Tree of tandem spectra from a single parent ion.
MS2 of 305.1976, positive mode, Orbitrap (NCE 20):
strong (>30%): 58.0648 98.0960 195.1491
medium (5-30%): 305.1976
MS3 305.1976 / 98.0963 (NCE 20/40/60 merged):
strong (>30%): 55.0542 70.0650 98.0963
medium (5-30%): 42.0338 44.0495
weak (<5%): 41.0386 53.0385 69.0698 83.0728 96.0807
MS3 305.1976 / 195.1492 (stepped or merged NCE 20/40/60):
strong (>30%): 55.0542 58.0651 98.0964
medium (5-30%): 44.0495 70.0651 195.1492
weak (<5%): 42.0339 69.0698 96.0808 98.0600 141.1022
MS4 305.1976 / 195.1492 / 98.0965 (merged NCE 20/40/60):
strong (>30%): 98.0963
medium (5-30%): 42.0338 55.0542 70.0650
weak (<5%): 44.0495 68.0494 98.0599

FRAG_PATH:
C16H25N4O2+, minus C10H13N3O2 gives C6H12N+
C16H25N4O2+, minus C5H6N2O gives C11H19N2O+, minus C5H7NO gives C6H12N+
adduct: [M+H]+
formula: C16H24N4O2
smiles: Cc1cnc(OC2CCN(CC3CC(=O)N(C)C3)CC2)nc1
